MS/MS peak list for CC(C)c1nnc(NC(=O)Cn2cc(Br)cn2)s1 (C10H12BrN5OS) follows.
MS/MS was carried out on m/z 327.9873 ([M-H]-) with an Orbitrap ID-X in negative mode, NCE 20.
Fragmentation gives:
**large [>30%]** 327.9868
**medium [5-30%]** 226.9569 / 184.9350 / 142.0439
